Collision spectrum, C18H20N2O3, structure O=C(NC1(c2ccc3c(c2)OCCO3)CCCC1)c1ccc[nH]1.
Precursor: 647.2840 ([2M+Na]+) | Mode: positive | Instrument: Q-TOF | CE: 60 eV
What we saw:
strong (>30%): 133.0379 [C5H6N2NaO+] 203.1077 [C13H15O2+]
medium (5-30%): 67.0550 [C5H7+] 149.0580 185.0702 [C11H9N2O+]
